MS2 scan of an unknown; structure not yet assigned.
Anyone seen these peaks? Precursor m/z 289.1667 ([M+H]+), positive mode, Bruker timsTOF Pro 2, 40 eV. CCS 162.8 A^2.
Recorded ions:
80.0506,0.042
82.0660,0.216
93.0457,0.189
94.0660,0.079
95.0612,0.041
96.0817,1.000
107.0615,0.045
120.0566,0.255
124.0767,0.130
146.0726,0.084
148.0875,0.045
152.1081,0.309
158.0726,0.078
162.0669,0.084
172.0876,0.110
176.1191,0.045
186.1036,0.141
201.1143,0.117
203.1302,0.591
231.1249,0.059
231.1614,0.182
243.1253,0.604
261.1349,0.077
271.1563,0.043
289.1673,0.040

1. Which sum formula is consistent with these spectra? C15H20N4O2
2. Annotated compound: 2-ethoxy-1-(4-{[1,2,4]triazolo[4,3-a]pyridin-3-yl}piperidin-1-yl)ethan-1-one
3. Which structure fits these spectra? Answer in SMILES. CCOCC(=O)N1CCC(c2nnc3ccccn23)CC1
